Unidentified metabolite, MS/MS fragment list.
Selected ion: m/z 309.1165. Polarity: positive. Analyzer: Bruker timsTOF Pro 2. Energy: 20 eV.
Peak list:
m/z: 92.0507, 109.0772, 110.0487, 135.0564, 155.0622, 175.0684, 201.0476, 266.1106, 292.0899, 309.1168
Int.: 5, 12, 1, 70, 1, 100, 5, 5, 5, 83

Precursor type [M+H]+; M(neutral) = 309.1165 - 1.0073 = 308.1092 Da.
Mass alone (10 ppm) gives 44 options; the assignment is C14H14F2N4O2, error +2.4 ppm, RDBE 9.
Interpretation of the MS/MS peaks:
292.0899 C14H12F2N3O2+, loss of ammonia (H3N)
201.0476 C8H7F2N2O2+, loss of C6H8N2
175.0684 C7H9F2N2O+, loss of C7H6N2O
For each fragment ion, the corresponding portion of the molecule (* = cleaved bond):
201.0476 *C(=O)Nc1cccc(OCC(F)F)n1
175.0684 *Nc1cccc(OCC(F)F)n1
Pretty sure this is O=C(NCc1cccnc1)Nc1cccc(OCC(F)F)n1 - formula checks out as C14H14F2N4O2.
